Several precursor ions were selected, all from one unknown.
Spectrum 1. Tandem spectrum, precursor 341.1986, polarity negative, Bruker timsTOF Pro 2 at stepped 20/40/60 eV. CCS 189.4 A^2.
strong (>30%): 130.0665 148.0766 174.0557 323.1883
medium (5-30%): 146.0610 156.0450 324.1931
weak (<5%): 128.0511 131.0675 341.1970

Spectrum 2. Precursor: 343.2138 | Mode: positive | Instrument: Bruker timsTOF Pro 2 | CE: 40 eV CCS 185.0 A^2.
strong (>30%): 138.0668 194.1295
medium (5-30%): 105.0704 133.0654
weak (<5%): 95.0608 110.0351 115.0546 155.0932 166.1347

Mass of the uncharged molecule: 342.2059 from 341.1986 as [M-H]-; 342.2065 from 343.2138 as [M+H]+.
Top-ranked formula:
C19H26N4O2
Annotate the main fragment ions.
from the [M+H]+ precursor, 194.1295 C10H16N3O+, 155.0932 C6H11N4O+, 138.0668 C6H8N3O+, 133.0654 C9H9O+, 105.0704 C8H9+
Translate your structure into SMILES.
CCc1c(NC(=O)NC2c3ccccc3CC2O)cnn1CC(C)C
